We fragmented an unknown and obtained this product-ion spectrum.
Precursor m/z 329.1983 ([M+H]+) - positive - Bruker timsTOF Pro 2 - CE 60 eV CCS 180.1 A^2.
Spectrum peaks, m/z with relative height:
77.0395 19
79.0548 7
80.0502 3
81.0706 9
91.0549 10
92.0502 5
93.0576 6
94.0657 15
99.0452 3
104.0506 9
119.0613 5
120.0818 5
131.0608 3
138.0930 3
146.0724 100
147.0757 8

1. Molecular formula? C18H24N4O2
2. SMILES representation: CCOC1CC(NCc2nncn2-c2ccccc2)C12CCCO2
3. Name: rac-(3R,4R)-3-ethoxy-N-[(4-phenyl-4H-1,2,4-triazol-3-yl)methyl]-5-oxaspiro[3.4]octan-1-amine
